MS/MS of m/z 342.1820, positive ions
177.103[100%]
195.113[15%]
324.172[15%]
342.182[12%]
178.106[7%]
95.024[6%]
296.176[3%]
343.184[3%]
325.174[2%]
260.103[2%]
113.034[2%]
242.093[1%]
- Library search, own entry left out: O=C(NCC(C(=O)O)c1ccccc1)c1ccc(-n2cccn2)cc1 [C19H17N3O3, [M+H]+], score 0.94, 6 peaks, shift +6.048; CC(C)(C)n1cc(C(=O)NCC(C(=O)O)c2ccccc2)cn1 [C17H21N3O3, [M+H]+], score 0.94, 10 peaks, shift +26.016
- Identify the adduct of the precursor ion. [M+H]+
- Composition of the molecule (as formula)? C19H23N3O3
- Rings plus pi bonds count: 10
- Which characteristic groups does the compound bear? carboxylic acid; amide; benzene ring; pyrazole
- What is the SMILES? O=C(NCC(C(=O)O)c1ccccc1)c1cnn(C2CCCCC2)c1
- Instrument: Bruker timsTOF Pro 2
- Which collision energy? 20 eV
- Collision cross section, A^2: 188.1
